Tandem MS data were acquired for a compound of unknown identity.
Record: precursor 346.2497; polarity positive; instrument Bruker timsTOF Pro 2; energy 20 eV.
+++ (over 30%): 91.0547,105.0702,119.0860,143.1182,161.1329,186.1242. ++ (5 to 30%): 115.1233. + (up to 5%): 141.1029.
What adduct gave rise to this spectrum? [M+H]+. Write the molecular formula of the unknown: C20H31N3O2. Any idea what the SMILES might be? CCC(CC)C(NC(=O)N1CCCN(CC)C(=O)C1)c1ccccc1. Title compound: 4-ethyl-N-(2-ethyl-1-phenylbutyl)-3-oxo-1,4-diazepane-1-carboxamide.
